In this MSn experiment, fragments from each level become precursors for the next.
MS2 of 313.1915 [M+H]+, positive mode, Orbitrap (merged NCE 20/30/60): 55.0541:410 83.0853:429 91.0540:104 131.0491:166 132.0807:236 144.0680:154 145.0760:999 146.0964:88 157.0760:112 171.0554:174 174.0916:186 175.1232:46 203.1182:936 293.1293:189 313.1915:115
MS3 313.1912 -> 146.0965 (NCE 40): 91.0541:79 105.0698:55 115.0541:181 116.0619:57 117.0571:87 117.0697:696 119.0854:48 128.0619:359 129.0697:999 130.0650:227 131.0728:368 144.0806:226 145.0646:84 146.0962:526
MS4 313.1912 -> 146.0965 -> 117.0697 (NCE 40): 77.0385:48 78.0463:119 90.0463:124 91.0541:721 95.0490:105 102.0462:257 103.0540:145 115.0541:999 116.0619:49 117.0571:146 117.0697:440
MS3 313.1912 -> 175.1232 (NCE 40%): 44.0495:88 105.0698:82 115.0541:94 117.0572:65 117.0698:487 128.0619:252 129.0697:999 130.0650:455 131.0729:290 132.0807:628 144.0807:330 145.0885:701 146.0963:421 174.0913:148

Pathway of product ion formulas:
C19H25N2O2+ -(C9H13NO2)-> C10H12N+ -(CH3N)-> C9H9+
C19H25N2O2+ -(C8H10O2)-> C11H15N2+
formula: C19H24N2O2
smiles: O=C(C1CCCCC1)N1CC(=O)N2CCc3ccccc3C2C1
name: Praziquantel
